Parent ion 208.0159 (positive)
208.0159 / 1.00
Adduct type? [M+H]+
Candidate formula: C10H6ClNO2
Instrument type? Orbitrap ID-X
CE: NCE 20
